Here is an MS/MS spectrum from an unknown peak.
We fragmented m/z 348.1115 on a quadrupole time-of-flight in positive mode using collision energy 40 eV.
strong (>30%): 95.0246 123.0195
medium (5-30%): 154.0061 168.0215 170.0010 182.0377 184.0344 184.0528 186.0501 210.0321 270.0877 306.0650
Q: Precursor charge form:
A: [M+H]+
Q: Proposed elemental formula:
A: C17H18ClN3O3
Q: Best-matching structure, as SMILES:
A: CCCn1nc(C(=O)N2CC(C)Oc3c(Cl)cccc32)ccc1=O
